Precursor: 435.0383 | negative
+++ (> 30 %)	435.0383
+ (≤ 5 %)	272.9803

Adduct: [M-H]-
Neutral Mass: 436.0456
Formula: C19H21BrN2O3S
Rdbe: 10
Smiles: CN(C1CCCC1)S(=O)(=O)c1ccc(C(=O)Nc2cccc(Br)c2)cc1
Instrument: Orbitrap ID-X
Collision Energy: NCE 20%
